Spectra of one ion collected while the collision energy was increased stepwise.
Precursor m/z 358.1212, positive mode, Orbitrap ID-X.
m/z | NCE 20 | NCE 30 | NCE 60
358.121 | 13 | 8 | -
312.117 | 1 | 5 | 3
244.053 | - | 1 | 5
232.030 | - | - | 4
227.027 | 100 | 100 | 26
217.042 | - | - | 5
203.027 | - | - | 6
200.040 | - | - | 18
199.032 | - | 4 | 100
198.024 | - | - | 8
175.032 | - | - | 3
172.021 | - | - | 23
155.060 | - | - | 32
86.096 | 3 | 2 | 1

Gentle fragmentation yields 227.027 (C12H7N2OS+) as the main ion, while stronger fragmentation makes 199.032 (C11H7N2S+) the main ion.
{"adduct": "[M+H]+", "fragments": "227.027 C12H7N2OS+; 200.040 C11H8N2S+; 199.032 C11H7N2S+", "formula": "C18H19N3O3S", "smiles": "CCC(C)C(NC(=O)c1ccc2nc(-n3cccc3)sc2c1)C(=O)O", "name": "N-{[2-(1H-Pyrrol-1-yl)-1,3-benzothiazol-6-yl]carbonyl}-L-isoleucine"}
